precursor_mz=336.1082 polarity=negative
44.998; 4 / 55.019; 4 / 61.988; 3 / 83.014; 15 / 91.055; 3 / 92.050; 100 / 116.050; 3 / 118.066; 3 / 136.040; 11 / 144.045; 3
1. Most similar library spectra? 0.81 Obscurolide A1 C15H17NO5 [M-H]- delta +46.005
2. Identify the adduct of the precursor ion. [M+HCOO]-
3. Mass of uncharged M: 291.1107
4. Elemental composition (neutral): C15H17NO5
5. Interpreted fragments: 136.040 C7H6NO2-, 92.050 C6H6N-, 83.014 C4H3O2-
6. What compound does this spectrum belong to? 4-[[(2R,3R)-2-[(E,1R)-1-hydroxybut-2-enyl]-5-oxooxolan-3-yl]amino]benzoic acid
7. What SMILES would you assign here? CC=CC(O)C1OC(=O)CC1Nc1ccc(C(=O)O)cc1
8. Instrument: Orbitrap ID-X
9. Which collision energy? NCE 60
